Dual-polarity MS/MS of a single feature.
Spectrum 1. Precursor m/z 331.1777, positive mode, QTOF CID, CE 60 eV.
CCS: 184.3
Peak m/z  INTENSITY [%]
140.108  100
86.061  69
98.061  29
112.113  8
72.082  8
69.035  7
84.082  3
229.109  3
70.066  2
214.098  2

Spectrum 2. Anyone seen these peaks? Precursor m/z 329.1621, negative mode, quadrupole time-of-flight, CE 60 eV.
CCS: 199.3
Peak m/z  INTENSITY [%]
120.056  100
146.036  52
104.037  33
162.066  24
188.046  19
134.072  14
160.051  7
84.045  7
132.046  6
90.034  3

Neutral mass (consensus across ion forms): 330.1704 from 331.1777 as [M+H]+, 330.1694 from 329.1621 as [M-H]-
FORMULA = C17H22N4O3
FRAGMENTS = from the [M-H]- precursor, 188.046 C9H6N3O2-; 162.066 C8H8N3O-; 146.036 C7H4N3O-; 134.072 C7H8N3-; 120.056 C6H6N3-
SMILES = Cc1ccc(-c2cc(NC(=O)C(C(C)C)N3CCCC3=O)[nH]n2)o1
